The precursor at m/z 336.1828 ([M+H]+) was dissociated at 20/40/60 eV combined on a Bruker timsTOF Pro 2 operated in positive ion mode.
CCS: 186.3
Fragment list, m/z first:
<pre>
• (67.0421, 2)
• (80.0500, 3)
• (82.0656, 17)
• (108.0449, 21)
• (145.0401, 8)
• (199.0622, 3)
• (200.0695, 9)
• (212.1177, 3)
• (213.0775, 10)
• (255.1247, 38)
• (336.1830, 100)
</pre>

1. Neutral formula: C19H21N5O
2. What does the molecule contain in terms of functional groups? amide, benzene ring
3. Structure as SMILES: Cn1cccc1C(=O)Nc1cccc(-c2nnc3n2CCCCC3)c1
